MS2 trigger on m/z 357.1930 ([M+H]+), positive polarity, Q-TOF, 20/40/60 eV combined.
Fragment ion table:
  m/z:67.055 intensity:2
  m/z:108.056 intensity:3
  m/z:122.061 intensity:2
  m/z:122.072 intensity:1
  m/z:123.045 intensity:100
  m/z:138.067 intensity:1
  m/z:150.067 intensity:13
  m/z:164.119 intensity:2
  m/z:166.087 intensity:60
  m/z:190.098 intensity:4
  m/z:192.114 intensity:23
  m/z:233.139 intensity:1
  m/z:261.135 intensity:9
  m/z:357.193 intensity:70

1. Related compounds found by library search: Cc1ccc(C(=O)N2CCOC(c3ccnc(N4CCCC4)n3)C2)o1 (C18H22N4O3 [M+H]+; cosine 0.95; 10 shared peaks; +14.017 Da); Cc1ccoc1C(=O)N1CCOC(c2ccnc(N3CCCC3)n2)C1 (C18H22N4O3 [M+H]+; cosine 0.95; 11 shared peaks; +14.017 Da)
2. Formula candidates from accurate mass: C16H25FN4O4 (-0.7 ppm), C19H24N4O3 (+2.5 ppm), C14H24F4N4O2 (+6.1 ppm); 48 CHNOPSFCl formulas within 10 ppm
3. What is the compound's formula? C19H24N4O3
4. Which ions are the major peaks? 192.114 C10H14N3O+, 166.087 C9H12NO2+, 123.045 C7H7O2+
5. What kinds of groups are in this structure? amide; morpholine; pyrrolidine; furan; pyrimidine
6. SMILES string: Cc1cc(C)c(C(=O)N2CCOC(c3ccnc(N4CCCC4)n3)C2)o1
7. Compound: 4-(3,5-dimethylfuran-2-carbonyl)-2-[2-(pyrrolidin-1-yl)pyrimidin-4-yl]morpholine
